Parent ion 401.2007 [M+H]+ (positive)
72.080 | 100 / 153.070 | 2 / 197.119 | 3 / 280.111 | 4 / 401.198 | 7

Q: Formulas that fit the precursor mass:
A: C21H28N4O2S (+0.3 ppm), C16H31F2N2O5P (-1.1 ppm), C16H28F4N4OS (+3.6 ppm), C12H29ClN8O5 (-3.8 ppm); 46 CHNOPSFCl formulas within 5 ppm
Q: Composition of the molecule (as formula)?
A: C21H28N4O2S
Q: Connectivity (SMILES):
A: Cc1cccc(NC(=O)CSc2nc(=O)n(CCN(C)C)c3c2CCC3)c1C
Q: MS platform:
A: Orbitrap ID-X
Q: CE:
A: 30% (normalized)
